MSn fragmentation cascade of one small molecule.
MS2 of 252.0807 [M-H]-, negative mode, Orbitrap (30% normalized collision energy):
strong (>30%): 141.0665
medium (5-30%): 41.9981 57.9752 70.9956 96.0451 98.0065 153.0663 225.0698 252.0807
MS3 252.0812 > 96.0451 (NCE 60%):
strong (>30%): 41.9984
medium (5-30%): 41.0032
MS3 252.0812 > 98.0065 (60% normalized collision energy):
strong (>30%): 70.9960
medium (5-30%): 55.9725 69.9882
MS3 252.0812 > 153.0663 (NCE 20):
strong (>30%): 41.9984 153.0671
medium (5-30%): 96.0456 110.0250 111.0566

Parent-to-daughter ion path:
C11H14N3O2S- -(C6H8N2OS)-> C5H6NO-
C11H14N3O2S- -(C7H10N2O2)-> C4H4NS-
C11H14N3O2S- -(C4H5NS)-> C7H9N2O2-
- So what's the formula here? C11H15N3O2S
- Identify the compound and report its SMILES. Cc1ncsc1CNC(=O)C1CCNC(=O)C1
